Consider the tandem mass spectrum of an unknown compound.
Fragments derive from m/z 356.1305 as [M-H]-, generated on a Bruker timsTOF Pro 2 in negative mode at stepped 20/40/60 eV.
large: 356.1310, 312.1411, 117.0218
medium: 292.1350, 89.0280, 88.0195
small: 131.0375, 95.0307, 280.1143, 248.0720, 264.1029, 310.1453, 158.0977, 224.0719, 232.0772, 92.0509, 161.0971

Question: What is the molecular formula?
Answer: C20H20FNO4
Question: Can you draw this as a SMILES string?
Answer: COc1ccccc1C1(CNC(=O)c2ccc(C(=O)O)cc2F)CCC1
